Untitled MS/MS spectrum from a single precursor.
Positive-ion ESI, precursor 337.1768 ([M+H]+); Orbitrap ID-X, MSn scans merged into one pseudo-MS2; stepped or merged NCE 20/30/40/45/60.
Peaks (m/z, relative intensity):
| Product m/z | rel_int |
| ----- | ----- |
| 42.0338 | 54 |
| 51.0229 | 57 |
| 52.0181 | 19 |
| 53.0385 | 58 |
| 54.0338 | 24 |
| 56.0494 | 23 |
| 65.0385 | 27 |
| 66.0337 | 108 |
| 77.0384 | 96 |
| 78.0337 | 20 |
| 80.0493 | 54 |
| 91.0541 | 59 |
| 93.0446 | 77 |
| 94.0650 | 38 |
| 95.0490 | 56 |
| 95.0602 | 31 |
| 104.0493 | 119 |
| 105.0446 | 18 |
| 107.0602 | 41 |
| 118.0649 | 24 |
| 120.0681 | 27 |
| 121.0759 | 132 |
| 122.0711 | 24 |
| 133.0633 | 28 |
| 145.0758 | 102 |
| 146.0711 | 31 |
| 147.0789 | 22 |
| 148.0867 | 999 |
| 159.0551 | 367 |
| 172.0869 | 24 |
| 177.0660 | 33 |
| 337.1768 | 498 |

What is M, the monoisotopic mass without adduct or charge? 336.1699. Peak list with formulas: 159.0551 C9H7N2O+, 148.0867 C8H10N3+, 121.0759 C7H9N2+. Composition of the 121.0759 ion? C7H9N2+. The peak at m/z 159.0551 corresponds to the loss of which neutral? C9H14N4. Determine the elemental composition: C18H20N6O. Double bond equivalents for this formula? 12. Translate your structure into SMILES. Cc1ccc(N2CC(N(C)C(=O)c3nn(C)c4ccccc34)C2)nn1.
